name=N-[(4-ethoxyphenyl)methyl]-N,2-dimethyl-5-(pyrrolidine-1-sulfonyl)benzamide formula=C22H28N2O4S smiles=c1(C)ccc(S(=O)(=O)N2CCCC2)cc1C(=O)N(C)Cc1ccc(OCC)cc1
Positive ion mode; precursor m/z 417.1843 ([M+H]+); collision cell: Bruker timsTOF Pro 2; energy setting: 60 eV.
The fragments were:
77.039 6
107.049 100
119.049 2
135.081 5
CCS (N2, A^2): 204.8
